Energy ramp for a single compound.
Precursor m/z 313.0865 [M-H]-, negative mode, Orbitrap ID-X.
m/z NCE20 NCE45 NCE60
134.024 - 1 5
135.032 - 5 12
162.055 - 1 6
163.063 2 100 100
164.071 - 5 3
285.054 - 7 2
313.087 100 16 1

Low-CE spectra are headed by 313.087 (C13H17N2O5S-); high-CE spectra are headed by 163.063 (C9H9NO2-).
FORMULA	C13H18N2O5S
SMILES	c1cc(NS(=O)(=O)N2CCOCC2)ccc1C(=O)OCC
